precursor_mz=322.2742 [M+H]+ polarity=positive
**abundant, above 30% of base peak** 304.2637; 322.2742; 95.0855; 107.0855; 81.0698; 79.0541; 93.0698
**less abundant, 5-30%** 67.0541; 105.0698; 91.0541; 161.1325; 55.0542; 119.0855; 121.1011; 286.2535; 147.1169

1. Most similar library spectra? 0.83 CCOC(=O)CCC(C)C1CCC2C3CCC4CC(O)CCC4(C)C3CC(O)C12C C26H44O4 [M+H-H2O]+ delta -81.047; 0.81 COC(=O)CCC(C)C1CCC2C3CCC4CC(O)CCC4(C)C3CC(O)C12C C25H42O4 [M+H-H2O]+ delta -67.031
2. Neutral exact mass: 321.2668
3. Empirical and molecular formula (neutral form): C20H35NO2
4. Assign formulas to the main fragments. 304.2637 C20H34NO+; 107.0855 C8H11+; 95.0855 C7H11+; 81.0698 C6H9+; 79.0541 C6H7+
5. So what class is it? Organic oxygen compounds / Organooxygen compounds
6. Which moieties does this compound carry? alcohol, primary amine
7. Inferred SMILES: C=C1CCC2C(CN)C(C3(C)CCC(O)CC3CO)CCC12C
8. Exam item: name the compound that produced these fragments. rosiptor
9. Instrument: Orbitrap ID-X, MSn scans merged into one pseudo-MS2
10. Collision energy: merged NCE 20/30/40/60
